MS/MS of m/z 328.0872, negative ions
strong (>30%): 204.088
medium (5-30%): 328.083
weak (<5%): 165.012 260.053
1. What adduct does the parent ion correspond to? [M-H]-
2. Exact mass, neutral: 329.0946
3. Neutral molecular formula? C15H15N5O2S
4. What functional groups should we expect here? amide, thiophene, pyrimidine
5. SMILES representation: C(=O)(Cc1ccsc1)N1CC(Oc2cc(C)nc3ncnn23)C1
6. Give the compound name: 1-[3-({5-methyl-[1,2,4]triazolo[1,5-a]pyrimidin-7-yl}oxy)azetidin-1-yl]-2-(thiophen-3-yl)ethan-1-one
7. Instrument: Orbitrap ID-X
8. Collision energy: NCE 15
